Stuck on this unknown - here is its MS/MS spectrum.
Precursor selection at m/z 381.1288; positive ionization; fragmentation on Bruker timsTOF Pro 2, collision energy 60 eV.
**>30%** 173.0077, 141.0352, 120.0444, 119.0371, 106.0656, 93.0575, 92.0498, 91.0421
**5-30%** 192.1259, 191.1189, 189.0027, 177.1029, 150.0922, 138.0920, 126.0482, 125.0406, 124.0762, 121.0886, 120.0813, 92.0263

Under [M+H]+, neutral M equals 381.1288 - 1.0073 = 380.1215 Da.
Formula: C18H21FN2O4S, +2.4 ppm, RDBE 9 (one of 144 candidates at 10 ppm).
Major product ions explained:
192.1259 C11H16N2O+, loss of C7H6FO3S
189.0027 C7H6FO3S+, loss of C11H16N2O
173.0077 C7H6FO2S+, loss of C11H16N2O2
121.0886 C8H11N+, loss of C10H11FNO4S
120.0444 C7H6NO+, loss of C11H16FNO3S
119.0371 C7H5NO+, loss of C11H17FNO3S
93.0575 C6H7N+, loss of C12H15FNO4S
92.0498 C6H6N+, loss of C12H16FNO4S
91.0421 C6H5N+, loss of C12H17FNO4S
Bond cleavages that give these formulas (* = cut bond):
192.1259 *Nc1cccc(C(=O)N(CC)CC)c1
189.0027 *S(=O)(=O)c1ccc(OC)cc1F
120.0444 *Nc1cccc(C(*)=O)c1
119.0371 *Nc1cccc(C(*)=O)c1
So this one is N,N-diethyl-3-(2-fluoro-4-methoxybenzenesulfonamido)benzamide, C18H21FN2O4S, with SMILES CCN(CC)C(=O)c1cccc(NS(=O)(=O)c2ccc(OC)cc2F)c1.
